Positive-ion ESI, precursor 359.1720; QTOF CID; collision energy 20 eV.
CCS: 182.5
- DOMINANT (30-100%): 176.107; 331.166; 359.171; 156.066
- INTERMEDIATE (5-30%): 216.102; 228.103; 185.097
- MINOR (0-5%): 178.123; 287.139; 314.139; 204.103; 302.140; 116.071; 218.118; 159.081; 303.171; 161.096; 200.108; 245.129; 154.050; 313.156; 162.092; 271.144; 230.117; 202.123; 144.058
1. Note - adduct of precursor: [M+H]+
2. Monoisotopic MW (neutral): 358.1641
3. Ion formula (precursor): C18H23N4O4+
4. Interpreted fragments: 204.103 C12H14NO2+, 178.123 C11H16NO+, 176.107 C11H14NO+
5. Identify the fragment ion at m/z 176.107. C11H14NO+
6. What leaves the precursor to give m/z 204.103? C6H9N3O2
7. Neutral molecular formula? C18H22N4O4
8. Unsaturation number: 10
9. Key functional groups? amide; alcohol; methoxy; benzene ring
10. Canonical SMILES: COc1ccc2c(c1)CCN(C(=O)c1cn(C3COCC3O)nn1)CC2
